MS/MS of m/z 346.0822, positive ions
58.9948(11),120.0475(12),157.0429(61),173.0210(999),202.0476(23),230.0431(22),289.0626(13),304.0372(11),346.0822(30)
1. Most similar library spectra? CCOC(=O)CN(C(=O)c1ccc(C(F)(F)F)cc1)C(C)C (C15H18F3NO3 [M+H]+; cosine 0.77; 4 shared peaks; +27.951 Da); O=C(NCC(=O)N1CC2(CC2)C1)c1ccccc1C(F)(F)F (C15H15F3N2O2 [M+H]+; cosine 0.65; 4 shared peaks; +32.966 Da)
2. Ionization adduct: [M+H]+
3. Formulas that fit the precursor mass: C11H21ClFN3O2S2 (+0.4 ppm), C13H16ClF4NO3 (-1.6 ppm), C16H15ClF3NO2 (+1.7 ppm), C14H14F3N3O2S (-2.8 ppm), C12H8F5N7 (-3.5 ppm); 50 CHNOPSFCl formulas within 5 ppm
4. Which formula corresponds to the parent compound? C14H14F3N3O2S
5. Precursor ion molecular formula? C14H15F3N3O2S+
6. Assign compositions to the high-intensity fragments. 173.0210 C8H4F3O+, 157.0429 C6H9N2OS+
7. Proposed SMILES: N(Cc1nnc(SCCC)o1)C(=O)c1cccc(C(F)(F)F)c1
8. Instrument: Orbitrap ID-X
9. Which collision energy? NCE 30
